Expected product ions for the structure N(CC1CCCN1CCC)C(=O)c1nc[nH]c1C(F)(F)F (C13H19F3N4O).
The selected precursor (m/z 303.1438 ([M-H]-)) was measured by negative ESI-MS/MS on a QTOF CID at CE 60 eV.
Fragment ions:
88.000, 71 | 106.999, 89 | 133.003, 28 | 134.010, 84 | 138.011, 999 | 140.027, 34 | 151.019, 136 | 199.062, 28
